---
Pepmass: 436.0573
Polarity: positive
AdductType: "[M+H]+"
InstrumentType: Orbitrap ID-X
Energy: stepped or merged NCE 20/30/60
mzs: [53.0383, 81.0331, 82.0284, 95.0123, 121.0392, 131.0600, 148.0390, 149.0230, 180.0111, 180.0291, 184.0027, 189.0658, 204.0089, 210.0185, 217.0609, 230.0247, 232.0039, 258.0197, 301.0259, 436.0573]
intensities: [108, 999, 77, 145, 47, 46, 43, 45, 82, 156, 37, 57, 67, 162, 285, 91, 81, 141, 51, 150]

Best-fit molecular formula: C19H12F3N3O4S
The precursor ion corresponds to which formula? C19H13F3N3O4S+
Which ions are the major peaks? 232.0039 C9H5F3NOS+, 217.0609 C11H9N2O3+, 82.0284 C4H4NO+
Compound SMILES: O=C(c1cc(-c2ccco2)on1)N1CC(Oc2nc3c(C(F)(F)F)cccc3s2)C1
